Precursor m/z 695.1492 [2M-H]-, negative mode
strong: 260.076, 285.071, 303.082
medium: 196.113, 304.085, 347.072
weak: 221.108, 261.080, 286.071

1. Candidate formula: C16H16N2O5S
2. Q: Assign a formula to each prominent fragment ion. 260.076 C14H14NO2S-
3. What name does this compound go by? 4-[(2-carbamoyl-3-methylphenyl)sulfamoyl]-2-methylbenzoic acid
4. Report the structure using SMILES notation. Cc1cc(S(=O)(=O)Nc2cccc(C)c2C(N)=O)ccc1C(=O)O
5. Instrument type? Bruker timsTOF Pro 2
6. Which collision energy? 60 eV
7. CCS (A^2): 236.9
